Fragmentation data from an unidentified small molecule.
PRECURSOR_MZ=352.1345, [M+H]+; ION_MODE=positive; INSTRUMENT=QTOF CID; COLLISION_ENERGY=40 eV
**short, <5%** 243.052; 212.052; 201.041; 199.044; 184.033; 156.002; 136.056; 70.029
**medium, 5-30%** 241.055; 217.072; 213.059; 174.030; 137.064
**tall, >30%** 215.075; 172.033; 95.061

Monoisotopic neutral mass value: 351.1262. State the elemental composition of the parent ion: C16H20ClFN5O+. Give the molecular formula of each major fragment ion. 241.055 C11H11ClFN2O+; 215.075 C10H13ClFN2+; 213.059 C10H11ClFN2+; 199.044 C9H9ClFN2+; 172.033 C8H8ClFN+; 137.064 C8H8FN+; 136.056 C8H7FN+; 95.061 C5H7N2+. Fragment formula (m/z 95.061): C5H7N2+. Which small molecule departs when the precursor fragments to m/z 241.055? C5H9N3. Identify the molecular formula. C16H19ClFN5O. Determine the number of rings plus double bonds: 9. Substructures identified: aniline nitrogen; urea; benzene ring; piperazine; pyrazole; aryl fluoride; aryl chloride. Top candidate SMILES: Cc1cc(CNC(=O)N2CCN(c3ccc(F)cc3Cl)CC2)n[nH]1. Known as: 4-(2-chloro-4-fluorophenyl)-N-[(3-methyl-1H-pyrazol-5-yl)methyl]piperazine-1-carboxamide.
